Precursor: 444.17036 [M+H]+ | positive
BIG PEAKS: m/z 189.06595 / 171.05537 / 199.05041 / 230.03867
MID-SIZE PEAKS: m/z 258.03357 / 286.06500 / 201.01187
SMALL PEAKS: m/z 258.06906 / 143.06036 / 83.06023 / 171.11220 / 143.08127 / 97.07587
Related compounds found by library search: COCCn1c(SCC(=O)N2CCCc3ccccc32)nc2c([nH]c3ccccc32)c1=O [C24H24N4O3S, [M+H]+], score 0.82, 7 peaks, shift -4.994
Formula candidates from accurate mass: C21H25N5O4S (+0.8 ppm), C14H22F5N9S (-1.9 ppm), C17H29F3N3O3PS (+2.6 ppm); 101 CHNOPSFCl formulas within 5 ppm
Which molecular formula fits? C21H25N5O4S
Identify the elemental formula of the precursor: C21H26N5O4S+
Q: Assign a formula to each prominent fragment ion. 286.06500 C14H12N3O2S+; 258.06906 C13H12N3OS+; 230.03867 C11H8N3OS+; 201.01187 C10H5N2OS+
SMILES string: CCOC(=O)N1CCN(C(=O)CSc2nc3c([nH]c4ccccc43)c(=O)n2CC)CC1
Which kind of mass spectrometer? Orbitrap ID-X
Which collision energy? 60% (normalized)
